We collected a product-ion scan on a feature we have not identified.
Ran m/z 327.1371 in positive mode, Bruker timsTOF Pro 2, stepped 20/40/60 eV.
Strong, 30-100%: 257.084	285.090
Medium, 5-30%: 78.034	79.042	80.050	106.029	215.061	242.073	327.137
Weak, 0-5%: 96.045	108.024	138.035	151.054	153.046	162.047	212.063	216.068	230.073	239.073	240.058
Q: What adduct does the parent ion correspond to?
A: [M+H]+
Q: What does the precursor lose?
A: C3H6 (propene) to 285.090
Q: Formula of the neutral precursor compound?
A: C16H15FN6O
Q: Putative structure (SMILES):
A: CC(C)n1nnnc1-c1ccc(NC(=O)c2cccnc2)cc1F
